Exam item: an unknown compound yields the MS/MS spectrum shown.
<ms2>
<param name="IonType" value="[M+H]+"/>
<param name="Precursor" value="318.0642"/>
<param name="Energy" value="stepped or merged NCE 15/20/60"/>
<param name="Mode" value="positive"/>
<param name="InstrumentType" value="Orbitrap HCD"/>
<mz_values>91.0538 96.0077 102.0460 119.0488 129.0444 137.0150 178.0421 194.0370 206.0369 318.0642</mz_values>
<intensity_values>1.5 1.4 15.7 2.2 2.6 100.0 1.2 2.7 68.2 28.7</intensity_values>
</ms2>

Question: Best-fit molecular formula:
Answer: C15H12ClN3O3
Question: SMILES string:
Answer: Cc1nc(CNC(=O)c2cnco2)oc1-c1ccc(Cl)cc1
